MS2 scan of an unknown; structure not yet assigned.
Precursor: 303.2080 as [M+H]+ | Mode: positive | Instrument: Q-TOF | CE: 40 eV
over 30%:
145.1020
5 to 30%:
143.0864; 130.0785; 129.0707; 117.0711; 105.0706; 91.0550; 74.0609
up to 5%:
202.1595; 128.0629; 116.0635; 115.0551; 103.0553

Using [M+H]+, the arithmetic 303.2080 - 1.0073 gives 302.2007 Da for M.
Mass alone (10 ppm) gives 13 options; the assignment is C18H26N2O2, error +4.3 ppm, RDBE 7.
What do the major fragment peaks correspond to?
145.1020 C11H13+, loss of C7H14N2O2
143.0864 C11H11+, loss of C7H16N2O2
130.0785 C10H10+, loss of C8H17N2O2
129.0707 C10H9+, loss of C8H18N2O2
117.0711 C9H9+, loss of C9H18N2O2
115.0551 C9H7+, loss of C9H20N2O2
105.0706 C8H9+, loss of C10H18N2O2
91.0550 C7H7+, loss of C11H20N2O2; benzyl/tropylium
74.0609 C3H8NO+, loss of C15H19NO
Record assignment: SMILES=c1cccc(C2CC(N(C(=O)C(N)COC)C3CC3)C2)c1C; formula=C18H26N2O2
